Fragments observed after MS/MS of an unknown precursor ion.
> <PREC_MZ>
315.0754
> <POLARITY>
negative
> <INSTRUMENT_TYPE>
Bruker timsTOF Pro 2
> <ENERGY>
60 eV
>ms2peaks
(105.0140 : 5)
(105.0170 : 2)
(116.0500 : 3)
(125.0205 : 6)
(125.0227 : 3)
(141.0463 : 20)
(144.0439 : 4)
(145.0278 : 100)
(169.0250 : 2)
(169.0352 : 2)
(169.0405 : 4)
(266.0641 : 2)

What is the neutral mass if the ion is [M-H]-? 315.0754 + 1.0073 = 316.0827 Da.
Taking C17H11F3N2O from the 68 candidates at 10 ppm (+1.0 ppm error, RDBE 12).
Diagnostic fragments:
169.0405 C10H5N2O-, loss of C7H5F3
145.0278 C7H4F3-, loss of C10H6N2O
141.0463 C9H5N2-, loss of C8H5F3O
125.0205 C7H3F2-, loss of C10H7FN2O
105.0140 C7H2F-, loss of C10H8F2N2O
Fragment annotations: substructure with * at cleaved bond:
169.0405 *C(=O)Nc1cnc2ccccc2c1
145.0278 *c1cccc(C(F)(F)F)c1
141.0463 *Nc1cnc2ccccc2c1
Formula C17H11F3N2O - structure O=C(Nc1cnc2ccccc2c1)c1cccc(C(F)(F)F)c1.
